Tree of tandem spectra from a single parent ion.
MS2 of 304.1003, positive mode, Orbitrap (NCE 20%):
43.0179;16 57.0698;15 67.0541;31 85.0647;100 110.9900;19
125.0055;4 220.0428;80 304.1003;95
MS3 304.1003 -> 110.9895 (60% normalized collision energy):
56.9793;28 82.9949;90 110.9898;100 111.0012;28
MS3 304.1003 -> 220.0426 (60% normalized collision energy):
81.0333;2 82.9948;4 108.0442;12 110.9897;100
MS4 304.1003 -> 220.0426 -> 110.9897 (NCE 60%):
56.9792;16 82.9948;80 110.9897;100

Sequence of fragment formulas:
C16H18NO3S+ -(C11H15NO2)-> C5H3OS+
C16H18NO3S+ -(C5H8O)-> C11H10NO2S+ -(C6H7NO)-> C5H3OS+
{"adduct": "[M+H]+", "formula": "C16H17NO3S", "smiles": "C(Oc1ccc(NC(=O)c2cccs2)cc1)C1CCCO1"}
